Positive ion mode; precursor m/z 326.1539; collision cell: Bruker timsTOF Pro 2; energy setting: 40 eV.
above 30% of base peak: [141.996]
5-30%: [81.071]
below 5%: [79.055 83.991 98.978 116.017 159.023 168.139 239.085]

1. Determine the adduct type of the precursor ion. [M+H]+
2. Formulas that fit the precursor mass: C15H20F5NO (+0.4 ppm), C15H23N3O3S (+1.9 ppm), C14H25ClFNO4 (+3.1 ppm), C13H28NO4PS (-3.2 ppm), C16H16FN7 (+4.6 ppm); 37 CHNOPSFCl formulas within 10 ppm
3. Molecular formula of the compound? C15H23N3O3S
4. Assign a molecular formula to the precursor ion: C15H24N3O3S+
5. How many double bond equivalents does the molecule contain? 6
6. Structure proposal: N(C(=O)c1cc(OC)ns1)C1CC(N2CCOCC2)C1(C)C
